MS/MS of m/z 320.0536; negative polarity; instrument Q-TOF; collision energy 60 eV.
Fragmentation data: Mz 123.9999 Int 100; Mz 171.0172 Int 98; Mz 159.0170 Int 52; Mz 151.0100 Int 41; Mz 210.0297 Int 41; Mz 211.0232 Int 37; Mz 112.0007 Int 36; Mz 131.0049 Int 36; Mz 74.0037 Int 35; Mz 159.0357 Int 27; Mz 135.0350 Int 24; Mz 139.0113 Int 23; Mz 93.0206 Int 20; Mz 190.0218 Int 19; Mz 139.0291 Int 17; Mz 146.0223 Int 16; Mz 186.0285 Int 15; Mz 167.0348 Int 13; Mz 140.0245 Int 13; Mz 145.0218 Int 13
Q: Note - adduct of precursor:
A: [M-H]-
Q: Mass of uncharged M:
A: 321.0604
Q: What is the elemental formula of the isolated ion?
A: C11H10ClF3N5O-
Q: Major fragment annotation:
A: 171.0172 C7H2F3N2-; 159.0170 C6H2F3N2-; 146.0223 C6H3F3N-; 139.0113 C6HF2N2-; 74.0037 C5N-
Q: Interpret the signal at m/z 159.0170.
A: C6H2F3N2-
Q: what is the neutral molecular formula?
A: C11H11ClF3N5O
Q: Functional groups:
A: alcohol, aniline nitrogen, pyridine, trifluoromethyl, aryl chloride
Q: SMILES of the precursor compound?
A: Cn1cnnc1C(CO)Nc1ncc(C(F)(F)F)cc1Cl
Q: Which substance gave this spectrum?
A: 2-{[3-chloro-5-(trifluoromethyl)pyridin-2-yl]amino}-2-(4-methyl-4H-1,2,4-triazol-3-yl)ethan-1-ol
